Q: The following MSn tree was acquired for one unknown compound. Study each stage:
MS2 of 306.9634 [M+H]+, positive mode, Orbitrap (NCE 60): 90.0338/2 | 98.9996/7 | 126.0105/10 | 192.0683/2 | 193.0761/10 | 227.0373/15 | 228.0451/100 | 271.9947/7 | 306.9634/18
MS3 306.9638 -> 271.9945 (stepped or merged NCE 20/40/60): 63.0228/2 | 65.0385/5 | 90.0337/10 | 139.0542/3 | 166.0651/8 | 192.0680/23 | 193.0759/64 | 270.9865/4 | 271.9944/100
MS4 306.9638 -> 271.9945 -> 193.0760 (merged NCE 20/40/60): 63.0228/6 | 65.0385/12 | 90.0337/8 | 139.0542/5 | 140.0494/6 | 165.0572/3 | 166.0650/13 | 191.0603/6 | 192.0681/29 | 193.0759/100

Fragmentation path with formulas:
C13H9BrClN2+ -(Cl)-> C13H9BrN2+ -(Br)-> C13H9N2+
1. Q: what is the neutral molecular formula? C13H8BrClN2
2. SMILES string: Clc1ccc2nc(-c3cccc(Br)c3)[nH]c2c1
